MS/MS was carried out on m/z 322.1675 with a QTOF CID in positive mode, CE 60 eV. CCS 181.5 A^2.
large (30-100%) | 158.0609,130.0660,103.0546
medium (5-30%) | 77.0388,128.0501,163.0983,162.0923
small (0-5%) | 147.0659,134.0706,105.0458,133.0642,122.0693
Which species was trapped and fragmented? [M+H]+. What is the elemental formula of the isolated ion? C18H20N5O+. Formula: C18H19N5O. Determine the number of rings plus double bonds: 12. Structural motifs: amide, aniline nitrogen, benzene ring, indole. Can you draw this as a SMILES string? CNc1cc2c(nn1)CCN(C(=O)c1cn(C)c3ccccc13)C2.
